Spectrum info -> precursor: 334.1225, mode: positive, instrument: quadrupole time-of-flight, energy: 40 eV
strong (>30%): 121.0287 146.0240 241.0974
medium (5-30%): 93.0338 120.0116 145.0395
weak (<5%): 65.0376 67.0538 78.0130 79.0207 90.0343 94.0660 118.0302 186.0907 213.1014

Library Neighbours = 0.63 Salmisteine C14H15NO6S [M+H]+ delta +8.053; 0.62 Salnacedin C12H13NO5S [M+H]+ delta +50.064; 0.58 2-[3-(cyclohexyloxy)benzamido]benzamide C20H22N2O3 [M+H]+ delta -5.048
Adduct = [M+H]+
Candidate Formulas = C11H22F2NO6P (-0.2 ppm), C16H19N3O3S (+1.5 ppm), C14H21F2N3S2 (+2.2 ppm), C12H15N9OS (+9.6 ppm); 66 CHNOPSFCl formulas within 10 ppm
Formula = C16H19N3O3S
Fragments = 241.0974 C14H13N2O2+, 146.0240 C8H4NO2+, 120.0116 C3H6NO2S+, 93.0338 C6H5O+, 67.0538 C5H7+
Groups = amide; nitrile; benzene ring
Smiles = CS(C)(=O)=NC(=O)c1ccc(NC(=O)C2(C#N)CCCC2)cc1
